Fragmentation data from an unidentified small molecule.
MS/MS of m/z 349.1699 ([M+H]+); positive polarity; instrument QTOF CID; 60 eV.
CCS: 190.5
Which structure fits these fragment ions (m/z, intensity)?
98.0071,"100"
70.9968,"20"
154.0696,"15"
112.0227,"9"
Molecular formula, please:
C17H24N4O2S
functional_groups:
amide, tertiary amine, piperazine, thiazole
Q: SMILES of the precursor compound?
Cc1cc(C(=O)N2CCN(Cc3csc(C(C)(C)C)n3)CC2)on1
Compound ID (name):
1-[(2-tert-butyl-1,3-thiazol-4-yl)methyl]-4-(3-methyl-1,2-oxazole-5-carbonyl)piperazine
